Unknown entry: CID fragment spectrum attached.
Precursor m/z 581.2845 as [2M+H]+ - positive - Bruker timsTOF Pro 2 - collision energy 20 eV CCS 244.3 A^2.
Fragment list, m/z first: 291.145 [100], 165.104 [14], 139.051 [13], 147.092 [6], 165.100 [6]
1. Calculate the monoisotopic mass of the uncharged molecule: 290.1379
2. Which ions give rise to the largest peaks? 291.145 C14H19N4O3+; 165.104 C9H13N2O+; 147.092 C9H11N2+; 139.051 C6H7N2O2+
3. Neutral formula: C14H18N4O3
4. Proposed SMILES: Cc1ocnc1C(=O)NCC1CCCOC1c1cn[nH]c1
